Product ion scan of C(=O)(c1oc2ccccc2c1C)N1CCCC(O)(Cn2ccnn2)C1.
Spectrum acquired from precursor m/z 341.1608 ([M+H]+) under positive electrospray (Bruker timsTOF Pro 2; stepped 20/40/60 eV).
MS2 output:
above 30% of base peak:
159.0446
5-30%:
103.0551 / 242.1176 / 254.1177 / 341.1622
below 5%:
77.0397 / 96.0816 / 115.0549 / 131.0500 / 209.1037 / 272.1284
CCS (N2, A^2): 180.4
